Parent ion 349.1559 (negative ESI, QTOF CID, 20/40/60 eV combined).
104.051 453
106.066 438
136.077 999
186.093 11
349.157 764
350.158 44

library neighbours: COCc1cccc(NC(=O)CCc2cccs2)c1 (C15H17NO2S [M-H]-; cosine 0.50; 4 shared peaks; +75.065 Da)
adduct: [M-H]-
neutral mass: 350.1630
candidate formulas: C21H22N2O3 (+0.4 ppm), C15H27ClF4O2 (-1.1 ppm), C13H26F4N2O2S (-5.5 ppm); 56 CHNOPSFCl formulas within 10 ppm
formula: C21H22N2O3
fragments: 136.077 C8H10NO-, 106.066 C7H8N-, 104.051 C7H6N-
smiles: COCc1ccc(NC(=O)CCCc2ncc(-c3ccccc3)o2)cc1
